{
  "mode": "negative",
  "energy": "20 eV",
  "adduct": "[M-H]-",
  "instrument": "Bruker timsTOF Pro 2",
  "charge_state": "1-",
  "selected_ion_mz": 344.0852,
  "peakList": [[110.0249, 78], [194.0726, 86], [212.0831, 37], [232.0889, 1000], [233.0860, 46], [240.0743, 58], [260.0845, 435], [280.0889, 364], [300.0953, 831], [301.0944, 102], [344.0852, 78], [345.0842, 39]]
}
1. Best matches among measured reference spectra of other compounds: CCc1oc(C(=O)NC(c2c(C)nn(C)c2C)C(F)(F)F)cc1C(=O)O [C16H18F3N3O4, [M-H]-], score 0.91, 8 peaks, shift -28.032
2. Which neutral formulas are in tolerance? C14H14F3N3O4 (-3.4 ppm), C10H24N3O4PS2 (-6.1 ppm), C11H24ClN3O3S2 (-6.6 ppm), C9H14F3N5O6 (+8.3 ppm), C8H16F5N3O6 (-10.0 ppm); 87 CHNOPSFCl formulas within 10 ppm
3. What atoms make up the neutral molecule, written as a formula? C14H14F3N3O4
4. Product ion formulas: 300.0953 C13H13F3N3O2-; 280.0889 C13H12F2N3O2-; 260.0845 C13H11FN3O2-; 240.0743 C11H9F3N3-; 110.0249 C5H4NO2-
5. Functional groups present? carboxylic acid; amide; furan; pyrazole; trifluoromethyl
6. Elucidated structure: Cc1nn(C)c(C)c1C(NC(=O)c1cc(C(=O)O)co1)C(F)(F)F
7. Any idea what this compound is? 5-{[2,2,2-trifluoro-1-(1,3,5-trimethyl-1H-pyrazol-4-yl)ethyl]carbamoyl}furan-3-carboxylic acid
